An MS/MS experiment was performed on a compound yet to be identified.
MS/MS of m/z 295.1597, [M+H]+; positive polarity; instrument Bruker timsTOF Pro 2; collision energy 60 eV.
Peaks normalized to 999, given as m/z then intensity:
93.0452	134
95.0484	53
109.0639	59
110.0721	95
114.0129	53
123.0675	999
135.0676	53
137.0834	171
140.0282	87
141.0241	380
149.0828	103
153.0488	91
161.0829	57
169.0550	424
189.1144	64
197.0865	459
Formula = C14H22N4OS
Smiles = c1nc(NC2CCC(OC)C2)cc(N2CCSCC2)n1
Name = N-(3-methoxycyclopentyl)-6-(thiomorpholin-4-yl)pyrimidin-4-amine
